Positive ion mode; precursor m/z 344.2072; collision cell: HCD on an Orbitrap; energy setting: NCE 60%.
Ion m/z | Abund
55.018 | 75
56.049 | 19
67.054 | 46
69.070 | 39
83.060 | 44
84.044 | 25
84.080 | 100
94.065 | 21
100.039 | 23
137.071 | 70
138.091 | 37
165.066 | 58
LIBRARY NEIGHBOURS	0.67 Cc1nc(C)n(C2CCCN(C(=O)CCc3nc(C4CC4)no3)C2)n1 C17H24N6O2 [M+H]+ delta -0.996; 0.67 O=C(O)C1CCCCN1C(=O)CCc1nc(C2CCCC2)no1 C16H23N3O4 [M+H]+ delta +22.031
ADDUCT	[M+H]+
NEUTRAL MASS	343.2008
FORMULA	C18H25N5O2
FRAGMENTS	165.066 C8H9N2O2+, 138.091 C8H12NO+, 137.071 C7H9N2O+, 84.080 C5H10N+, 83.060 C4H7N2+, 69.070 C5H9+, 67.054 C5H7+, 55.018 C3H3O+
DIAGNOSTIC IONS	84.080 = tetrahydropyridinium (piperidine type)
SMILES	O=C(CCc1nc(C2CCCC2)no1)N1CCC(n2cccn2)CC1
